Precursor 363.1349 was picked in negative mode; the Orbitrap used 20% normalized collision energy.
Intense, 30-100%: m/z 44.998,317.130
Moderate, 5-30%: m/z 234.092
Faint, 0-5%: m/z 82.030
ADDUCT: [M+HCOO]-
FORMULA: C20H18N2O2
FRAGMENTS: 317.130 C20H17N2O2-, 234.092 C16H12NO-
GROUPS: amide; methoxy; benzene ring; pyridine
SMILES: COc1cccc(-c2cc(C(=O)NC3CC3)c3ccccc3n2)c1
NAME: N-cyclopropyl-2-(3-methoxyphenyl)quinoline-4-carboxamide
